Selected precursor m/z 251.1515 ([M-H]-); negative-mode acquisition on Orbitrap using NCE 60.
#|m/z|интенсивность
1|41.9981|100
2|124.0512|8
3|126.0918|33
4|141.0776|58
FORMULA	C12H20N4O2
FRAGMENTS	141.0776 C5H9N4O-; 126.0918 C7H12NO-; 124.0512 C5H6N3O-; 41.9981 CNO-
RDBE	5
NAME	N-[3-(5-oxo-2,5-dihydro-1H-1,2,4-triazol-3-yl)propyl]cyclohexanecarboxamide
SMILES	O=C(NCCCc1n[nH]c(=O)[nH]1)C1CCCCC1
